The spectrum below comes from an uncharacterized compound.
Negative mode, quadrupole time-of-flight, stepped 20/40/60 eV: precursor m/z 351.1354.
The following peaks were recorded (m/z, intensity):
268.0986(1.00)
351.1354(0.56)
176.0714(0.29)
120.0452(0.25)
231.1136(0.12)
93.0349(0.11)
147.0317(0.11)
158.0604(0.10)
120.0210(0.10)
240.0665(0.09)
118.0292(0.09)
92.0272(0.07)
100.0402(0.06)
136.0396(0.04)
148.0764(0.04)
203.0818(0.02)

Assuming [M-H]-, what neutral mass results? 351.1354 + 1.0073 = 352.1427 Da.
Entry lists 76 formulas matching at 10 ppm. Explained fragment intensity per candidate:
C13H20N8O2S -0.9 ppm, 100%
C20H20N2O4 +1.0 ppm, 100%
C17H21FN2O5 -2.2 ppm, 100%
Equal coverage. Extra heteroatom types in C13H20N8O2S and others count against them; C20H20N2O4 stands (+1.0 ppm, RDBE 12).
Sub-formulas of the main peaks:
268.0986 C16H14NO3-, loss of C4H5NO
231.1136 C13H15N2O2-, loss of C7H4O2
176.0714 C10H10NO2-, loss of C10H9NO2
120.0452 C7H6NO-, loss of C13H13NO3
93.0349 C6H5O-, loss of C14H14N2O3
The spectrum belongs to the C20H20N2O4 compound O=C(CN1C(=O)CCOc2ccccc21)NC1CCOc2ccccc21.
